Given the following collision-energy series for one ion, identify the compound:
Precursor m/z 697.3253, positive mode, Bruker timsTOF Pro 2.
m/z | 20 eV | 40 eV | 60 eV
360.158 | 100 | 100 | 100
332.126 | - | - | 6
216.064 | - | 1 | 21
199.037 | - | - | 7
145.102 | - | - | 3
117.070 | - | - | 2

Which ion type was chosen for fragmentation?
[2M+Na]+
Formula:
C21H23NO3
Proposed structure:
Cc1ccccc1C1(NC(=O)CCc2ccccc2C(=O)O)CCC1
